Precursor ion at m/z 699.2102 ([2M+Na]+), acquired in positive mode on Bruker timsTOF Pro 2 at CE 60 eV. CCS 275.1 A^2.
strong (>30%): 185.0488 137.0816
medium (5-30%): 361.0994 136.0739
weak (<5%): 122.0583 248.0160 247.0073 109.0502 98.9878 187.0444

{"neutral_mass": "338.1100", "formula": "C16H19FN2O3S", "smiles": "CCCNC(=O)C(C)S(=O)Cc1coc(-c2ccc(F)cc2)n1"}
